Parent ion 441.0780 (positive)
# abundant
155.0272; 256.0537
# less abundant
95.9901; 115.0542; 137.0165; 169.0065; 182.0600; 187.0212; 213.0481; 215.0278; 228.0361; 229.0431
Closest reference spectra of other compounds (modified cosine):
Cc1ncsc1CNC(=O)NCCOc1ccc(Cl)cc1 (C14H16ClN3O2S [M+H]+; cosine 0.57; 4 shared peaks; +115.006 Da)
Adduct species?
[M+H]+
Proposed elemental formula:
C21H17ClN4O3S
Exercise: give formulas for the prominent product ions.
256.0537 C13H10N3OS+
Does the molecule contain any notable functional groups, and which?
amide; methoxy; benzene ring; thiazole; aryl chloride
Enter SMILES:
COc1ccc(Cl)cc1NC(=O)Cn1nc(-c2ccccc2)c2sc(C)nc2c1=O
MS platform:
Orbitrap ID-X
Energy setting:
60% (normalized)
